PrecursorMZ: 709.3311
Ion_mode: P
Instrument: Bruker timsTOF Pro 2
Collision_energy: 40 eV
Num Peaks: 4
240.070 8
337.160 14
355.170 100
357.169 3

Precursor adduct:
[2M+H]+
What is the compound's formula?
C17H26N2O4S
Structure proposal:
CC(C)CNS(=O)(=O)c1ccc(C(=O)N2CCC(C)C(O)C2)cc1
